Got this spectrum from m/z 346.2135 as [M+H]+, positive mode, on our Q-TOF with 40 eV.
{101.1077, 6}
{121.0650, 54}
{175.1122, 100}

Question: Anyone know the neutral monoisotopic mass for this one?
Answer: 345.2052
Question: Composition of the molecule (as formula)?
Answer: C19H27N3O3
Question: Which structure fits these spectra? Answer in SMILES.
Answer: c1(OC)ccc(C2(C(=O)N3CCCN(C(N)=O)CC3)CCCC2)cc1
